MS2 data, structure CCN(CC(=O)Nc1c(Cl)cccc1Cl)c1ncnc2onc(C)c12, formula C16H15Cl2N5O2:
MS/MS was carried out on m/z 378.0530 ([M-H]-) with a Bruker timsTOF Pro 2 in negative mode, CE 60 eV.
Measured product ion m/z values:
abundant, over 30%	161.0464	160.0388	159.9733	149.0465	148.0400	146.0363
less abundant, 5 to 30%	147.0309	145.0142
